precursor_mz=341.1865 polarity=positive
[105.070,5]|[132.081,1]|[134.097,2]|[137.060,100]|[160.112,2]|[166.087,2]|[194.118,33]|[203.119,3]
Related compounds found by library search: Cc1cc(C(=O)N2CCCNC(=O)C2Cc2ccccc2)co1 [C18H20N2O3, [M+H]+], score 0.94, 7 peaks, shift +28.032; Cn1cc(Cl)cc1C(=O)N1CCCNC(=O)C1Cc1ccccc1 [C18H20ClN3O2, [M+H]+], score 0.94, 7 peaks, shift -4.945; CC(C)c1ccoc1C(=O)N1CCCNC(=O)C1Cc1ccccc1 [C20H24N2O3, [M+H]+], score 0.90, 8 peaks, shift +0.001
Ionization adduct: [M+H]+
Molecular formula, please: C20H24N2O3
Does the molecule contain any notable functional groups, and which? amide; lactam; benzene ring; furan
Enter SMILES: CCc1oc(C(=O)N2CCCNC(=O)C2Cc2ccccc2)cc1C
Instrument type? Bruker timsTOF Pro 2
Which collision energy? 40 eV
Collision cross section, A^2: 179.7
